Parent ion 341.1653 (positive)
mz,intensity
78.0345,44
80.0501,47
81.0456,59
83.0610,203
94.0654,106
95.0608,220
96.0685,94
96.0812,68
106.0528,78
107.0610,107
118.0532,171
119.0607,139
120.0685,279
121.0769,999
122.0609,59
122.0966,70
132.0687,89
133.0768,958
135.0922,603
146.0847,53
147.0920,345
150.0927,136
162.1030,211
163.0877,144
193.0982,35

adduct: [M+H]+
candidate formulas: C20H21FN2O2 (-2.0 ppm), C15H24N4O3S (+3.3 ppm), C21H25O2P (-3.5 ppm), C11H24N4O8 (-4.1 ppm); 44 CHNOPSFCl formulas within 10 ppm
formula: C15H24N4O3S
precursor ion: C15H25N4O3S+
groups: lactam, sulfonamide, imidazole
smiles: CCS(=O)(=O)NCC1CCC(=O)N(C2CC2)C1c1nccn1C
instrument: Bruker timsTOF Pro 2
collision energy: 60 eV
ccs: 173.3
